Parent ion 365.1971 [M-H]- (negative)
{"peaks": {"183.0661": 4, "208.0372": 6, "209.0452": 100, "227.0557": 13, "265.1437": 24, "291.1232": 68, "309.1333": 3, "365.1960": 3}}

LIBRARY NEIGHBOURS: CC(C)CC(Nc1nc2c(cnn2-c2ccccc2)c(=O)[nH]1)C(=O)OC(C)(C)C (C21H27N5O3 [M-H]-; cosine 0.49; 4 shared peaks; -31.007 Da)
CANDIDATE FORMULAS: C14H31N4O5P (+3.2 ppm), C21H26N4O2 (-3.3 ppm), C19H25F3N4 (+3.4 ppm), C12H28FN8O2P (-3.6 ppm), C13H27FN6O5 (+4.6 ppm); 22 CHNOPSFCl formulas within 5 ppm
FORMULA: C21H26N4O2
FRAGMENTS: 291.1232 C17H15N4O-; 265.1437 C16H17N4-; 227.0557 C11H7N4O2-; 209.0452 C11H5N4O-; 208.0372 C11H4N4O-
RDBE: 11
CLASS: Organoheterocyclic compounds > Diazanaphthalenes > Benzodiazines
SMILES: CCC(C)OC(=O)c1c(N)n(C2CCCCC2)c2nc3ccccc3nc12
INSTRUMENT: Orbitrap ID-X
COLLISION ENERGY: 45% (normalized)
